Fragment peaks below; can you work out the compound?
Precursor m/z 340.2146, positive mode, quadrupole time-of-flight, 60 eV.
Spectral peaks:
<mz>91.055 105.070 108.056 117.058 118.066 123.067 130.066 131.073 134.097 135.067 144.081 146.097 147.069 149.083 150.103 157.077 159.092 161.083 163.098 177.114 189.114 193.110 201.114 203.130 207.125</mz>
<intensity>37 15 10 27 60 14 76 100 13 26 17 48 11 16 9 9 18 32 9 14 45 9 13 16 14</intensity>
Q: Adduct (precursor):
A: [M+H]+
Q: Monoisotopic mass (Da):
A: 339.2059
Q: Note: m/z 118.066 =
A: C8H8N+
Q: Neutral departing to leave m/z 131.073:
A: C10H17N4O
Q: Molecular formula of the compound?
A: C19H25N5O
Q: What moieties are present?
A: alcohol; aniline nitrogen; benzene ring; pyrrolidine; pyrimidine
Q: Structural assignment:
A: CN1CCN(c2cc(N3CCCC3CO)ncn2)Cc2ccccc21
Q: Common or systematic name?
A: {1-[6-(1-methyl-2,3,4,5-tetrahydro-1H-1,4-benzodiazepin-4-yl)pyrimidin-4-yl]pyrrolidin-2-yl}methanol
